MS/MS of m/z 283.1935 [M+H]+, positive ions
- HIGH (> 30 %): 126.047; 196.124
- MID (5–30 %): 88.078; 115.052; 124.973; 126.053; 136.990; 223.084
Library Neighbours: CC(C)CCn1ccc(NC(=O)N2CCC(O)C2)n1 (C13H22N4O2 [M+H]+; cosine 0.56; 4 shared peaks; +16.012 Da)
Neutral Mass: 282.1856
Formula: C14H23FN4O
Neutral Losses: C4H9NO (morpholine) to 196.124
Rdbe: 5
Smiles: CCC(CC)(CNc1ncc(F)cn1)N1CCOCC1
Name: N-[2-ethyl-2-(morpholin-4-yl)butyl]-5-fluoropyrimidin-2-amine
Instrument: Bruker timsTOF Pro 2
Collision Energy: 20/40/60 eV combined
Ccs: 160.2
